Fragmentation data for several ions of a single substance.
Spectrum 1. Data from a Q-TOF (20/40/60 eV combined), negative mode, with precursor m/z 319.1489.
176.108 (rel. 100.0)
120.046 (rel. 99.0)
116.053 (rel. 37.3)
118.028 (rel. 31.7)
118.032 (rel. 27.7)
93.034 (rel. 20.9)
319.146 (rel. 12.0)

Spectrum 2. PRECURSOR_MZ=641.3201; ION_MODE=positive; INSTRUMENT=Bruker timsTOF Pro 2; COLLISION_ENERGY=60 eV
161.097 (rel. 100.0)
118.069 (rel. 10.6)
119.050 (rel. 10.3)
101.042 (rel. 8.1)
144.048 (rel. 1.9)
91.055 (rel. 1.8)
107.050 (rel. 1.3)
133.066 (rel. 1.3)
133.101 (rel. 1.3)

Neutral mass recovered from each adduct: 320.1562 from 319.1489 as [M-H]-; 320.1564 from 641.3201 as [2M+H]+.
- Formula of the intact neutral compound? C17H24N2O2S
- What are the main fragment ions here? from the [2M+H]+ precursor, 161.097 C11H13O+, 119.050 C8H7O+, 118.069 C5H12NS+, 101.042 C5H9S+
- Suggested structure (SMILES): c1ccc2c(c1)C(NC(=O)NC1CCSCC1)CC(C)(C)O2
